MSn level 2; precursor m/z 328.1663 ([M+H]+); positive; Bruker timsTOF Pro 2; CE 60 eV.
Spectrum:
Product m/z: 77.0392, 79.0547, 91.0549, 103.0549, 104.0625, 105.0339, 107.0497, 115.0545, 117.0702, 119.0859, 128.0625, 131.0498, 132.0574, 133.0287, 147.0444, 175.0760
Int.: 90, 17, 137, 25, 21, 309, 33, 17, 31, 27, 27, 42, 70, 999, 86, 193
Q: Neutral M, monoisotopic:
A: 327.1583
Q: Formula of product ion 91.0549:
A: C7H7+
Q: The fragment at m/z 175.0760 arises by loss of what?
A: C7H11N3O
Q: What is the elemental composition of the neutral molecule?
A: C18H21N3O3
Q: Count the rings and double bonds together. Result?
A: 10
Q: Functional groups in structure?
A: amide; benzene ring; pyrrolidine
Q: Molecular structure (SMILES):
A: Cc1nc(C2CCCN2C(=O)c2cccc3c2OC(C)C3C)no1
Q: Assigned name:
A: 3-[1-(2,3-dimethyl-2,3-dihydro-1-benzofuran-7-carbonyl)pyrrolidin-2-yl]-5-methyl-1,2,4-oxadiazole
